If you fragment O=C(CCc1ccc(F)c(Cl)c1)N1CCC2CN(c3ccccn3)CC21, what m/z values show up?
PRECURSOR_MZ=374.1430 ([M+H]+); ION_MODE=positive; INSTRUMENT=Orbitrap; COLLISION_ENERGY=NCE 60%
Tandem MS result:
67.0542 (4) "C5H7+"
68.0494 (3) "C4H6N+"
79.0542 (6) "C6H7+"
81.0572 (3) "C5H7N+"
94.0650 (3) "C6H8N+"
95.0603 (11) "C5H7N2+"
96.0444 (2) "C5H6NO+"
96.0807 (100) "C6H10N+"
107.0604 (28) "C6H7N2+"
119.0604 (5) "C7H7N2+"
121.0448 (2) "C8H6F+"
121.0761 (3) "C7H9N2+"
137.0153 (3) "C8H6Cl+"
143.0059 (26) "C7H5ClF+"
145.0761 (3) "C9H9N2+"
157.0215 (25) "C8H7ClF+"
161.1072 (3) "C10H13N2+"
173.1075 (24) "C11H13N2+"
190.1339 (20) "C11H16N3+"
